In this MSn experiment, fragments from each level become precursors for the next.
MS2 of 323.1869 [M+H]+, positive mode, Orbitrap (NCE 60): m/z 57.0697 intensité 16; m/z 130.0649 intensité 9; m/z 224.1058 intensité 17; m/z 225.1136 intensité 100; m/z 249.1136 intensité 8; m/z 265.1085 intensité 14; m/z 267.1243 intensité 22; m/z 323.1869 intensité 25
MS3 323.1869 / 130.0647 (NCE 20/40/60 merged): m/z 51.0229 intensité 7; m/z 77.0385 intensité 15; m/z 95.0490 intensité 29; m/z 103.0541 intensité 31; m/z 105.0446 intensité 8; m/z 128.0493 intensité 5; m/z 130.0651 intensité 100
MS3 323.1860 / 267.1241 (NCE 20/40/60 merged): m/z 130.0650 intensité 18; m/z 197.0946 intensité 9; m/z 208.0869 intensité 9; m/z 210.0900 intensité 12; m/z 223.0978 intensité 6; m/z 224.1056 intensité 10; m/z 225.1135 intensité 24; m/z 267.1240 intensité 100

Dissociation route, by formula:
C19H23N4O+, minus C4H8 gives C15H15N4O+
Formula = C19H22N4O
Smiles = Cc1c(-c2cccc(NC(=O)CC(C)(C)C)c2)nc2ncccn12
